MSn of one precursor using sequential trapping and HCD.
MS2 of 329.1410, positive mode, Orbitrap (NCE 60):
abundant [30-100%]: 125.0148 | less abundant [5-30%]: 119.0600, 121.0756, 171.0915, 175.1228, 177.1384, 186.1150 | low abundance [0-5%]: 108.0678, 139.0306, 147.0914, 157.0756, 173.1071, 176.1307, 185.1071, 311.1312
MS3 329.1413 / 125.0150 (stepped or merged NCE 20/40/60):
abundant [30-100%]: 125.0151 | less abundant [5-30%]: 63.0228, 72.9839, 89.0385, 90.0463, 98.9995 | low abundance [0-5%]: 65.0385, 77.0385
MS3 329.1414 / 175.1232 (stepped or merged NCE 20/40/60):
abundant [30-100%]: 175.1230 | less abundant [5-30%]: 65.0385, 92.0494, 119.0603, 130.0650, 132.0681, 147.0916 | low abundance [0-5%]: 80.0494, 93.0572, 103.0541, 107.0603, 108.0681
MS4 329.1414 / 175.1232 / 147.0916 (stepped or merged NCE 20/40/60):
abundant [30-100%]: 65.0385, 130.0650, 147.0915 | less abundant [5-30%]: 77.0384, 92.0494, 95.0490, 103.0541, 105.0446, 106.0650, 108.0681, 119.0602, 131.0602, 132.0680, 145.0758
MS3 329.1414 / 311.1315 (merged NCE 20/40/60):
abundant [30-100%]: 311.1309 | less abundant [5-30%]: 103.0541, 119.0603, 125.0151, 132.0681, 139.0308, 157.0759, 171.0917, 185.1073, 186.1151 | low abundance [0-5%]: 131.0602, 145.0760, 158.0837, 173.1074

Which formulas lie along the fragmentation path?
C19H22ClN2O+, minus C12H16N2O gives C7H6Cl+
C19H22ClN2O+, minus C8H7ClO gives C11H15N2+, minus C2H4 gives C9H11N2+
C19H22ClN2O+, minus H2O gives C19H20ClN2+
What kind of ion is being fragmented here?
[M+H]+
From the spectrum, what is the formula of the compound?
C19H21ClN2O
Which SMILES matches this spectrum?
O=C(Cc1ccc(Cl)cc1)Nc1ccccc1N1CCCCC1
